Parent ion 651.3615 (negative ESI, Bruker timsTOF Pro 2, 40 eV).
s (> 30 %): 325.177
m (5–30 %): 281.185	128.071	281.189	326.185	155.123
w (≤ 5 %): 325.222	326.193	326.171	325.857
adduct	[2M-H]-
formula	C16H26N2O5
smiles	CC1CC(C(=O)N(C)CC(=O)N2CCCC(C(=O)O)C2)CCO1
